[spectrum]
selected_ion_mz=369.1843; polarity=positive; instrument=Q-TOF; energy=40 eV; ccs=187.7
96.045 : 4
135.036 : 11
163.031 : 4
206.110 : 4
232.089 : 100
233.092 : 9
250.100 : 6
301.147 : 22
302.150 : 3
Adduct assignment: [M+H]+
Empirical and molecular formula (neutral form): C19H21FN6O
Notes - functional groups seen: amide, benzene ring, pyrrolidine, pyrazole, aryl fluoride
Which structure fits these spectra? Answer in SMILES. CCCc1nc(C(=O)N2CCC(n3cccn3)C2)nn1-c1ccccc1F
